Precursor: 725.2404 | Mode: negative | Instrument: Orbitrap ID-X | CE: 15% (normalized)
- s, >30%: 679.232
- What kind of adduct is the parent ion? [M+HCOO]-
- How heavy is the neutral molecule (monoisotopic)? 680.2424
- Molecular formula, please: C44H32N4O4
- Molecular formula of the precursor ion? C45H33N4O6-
- Which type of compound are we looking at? Organoheterocyclic compounds > Tetrapyrroles and derivatives > Chlorins
- Putative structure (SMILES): Oc1cccc(-c2c3nc(c(-c4cccc(O)c4)c4ccc([nH]4)c(-c4cccc(O)c4)c4nc(c(-c5cccc(O)c5)c5ccc2[nH]5)CC4)C=C3)c1
- Exam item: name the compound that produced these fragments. Temoporfin
